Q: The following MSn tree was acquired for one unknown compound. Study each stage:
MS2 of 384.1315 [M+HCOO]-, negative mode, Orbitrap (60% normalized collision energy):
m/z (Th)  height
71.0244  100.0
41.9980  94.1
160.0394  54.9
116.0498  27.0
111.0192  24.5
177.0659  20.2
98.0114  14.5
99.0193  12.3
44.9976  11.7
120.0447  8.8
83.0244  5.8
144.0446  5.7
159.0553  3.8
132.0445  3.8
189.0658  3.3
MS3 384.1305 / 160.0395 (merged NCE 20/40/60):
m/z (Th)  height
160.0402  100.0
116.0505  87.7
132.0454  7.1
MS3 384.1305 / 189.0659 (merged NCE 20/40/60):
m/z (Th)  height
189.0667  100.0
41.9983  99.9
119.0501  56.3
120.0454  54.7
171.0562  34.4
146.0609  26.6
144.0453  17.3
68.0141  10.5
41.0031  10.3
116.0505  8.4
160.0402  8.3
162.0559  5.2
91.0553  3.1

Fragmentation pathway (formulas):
C18H18N5O5-, minus C9H12N4O3 gives C9H6NO2-
C18H18N5O5-, minus C8H9N3O3 gives C10H9N2O2-
FORMULA	C17H17N5O3
SMILES	Cn1cccc1-c1noc(CNC(=O)CNC(=O)c2ccccc2)n1
